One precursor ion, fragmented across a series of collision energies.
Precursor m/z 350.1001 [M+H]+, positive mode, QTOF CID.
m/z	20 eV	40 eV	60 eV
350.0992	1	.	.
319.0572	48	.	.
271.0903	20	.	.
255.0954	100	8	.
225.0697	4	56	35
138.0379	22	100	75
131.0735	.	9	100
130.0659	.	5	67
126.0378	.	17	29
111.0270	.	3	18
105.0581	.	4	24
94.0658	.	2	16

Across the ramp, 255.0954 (C15H15N2S+) is the base peak at the low end and 131.0735 (C9H9N+) at the high end.
Neutral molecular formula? C16H19N3O2S2. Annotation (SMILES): CNS(=O)(=O)c1ccc2c(c1)CCN2Cc1cnc(C2CC2)s1.
